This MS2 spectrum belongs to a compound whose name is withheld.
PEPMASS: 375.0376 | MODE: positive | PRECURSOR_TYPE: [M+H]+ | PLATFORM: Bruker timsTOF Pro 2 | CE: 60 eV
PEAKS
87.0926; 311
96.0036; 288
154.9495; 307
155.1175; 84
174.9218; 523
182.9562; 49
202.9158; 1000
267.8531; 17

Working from [M+H]+: M = 375.0376 - 1.0073 = 374.0303 Da.
Allowing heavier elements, C14H19BrN2O3S fits at +0.9 ppm (RDBE 6).
Product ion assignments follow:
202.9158 C6H4BrOS+, loss of C8H16N2O2
174.9218 C5H4BrS+, loss of C9H16N2O3
155.1175 C8H15N2O+, loss of C6H5BrO2S
154.9495 C6H4Br+, loss of C8H16N2O3S
96.0036 C5H4S+, loss of C9H16BrN2O3
87.0926 C4H11N2+, loss of C10H9BrO3S
Match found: C14H19BrN2O3S / CC(CS(=O)(=O)c1ccc(Br)cc1)C(=O)N1CCC(N)C1
